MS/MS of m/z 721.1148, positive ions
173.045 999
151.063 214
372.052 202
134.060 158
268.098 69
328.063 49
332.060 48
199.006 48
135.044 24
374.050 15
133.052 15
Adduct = [2M+Na]+
Neutral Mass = 349.0620
Formula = C16H15NO6S
Precursor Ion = C32H30N2NaO12S2+
Rdbe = 10
Smiles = CN(c1ccccc1C(=O)O)S(=O)(=O)c1cccc2c1OCCO2
Instrument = Bruker timsTOF Pro 2
Collision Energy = 60 eV
Ccs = 254.4
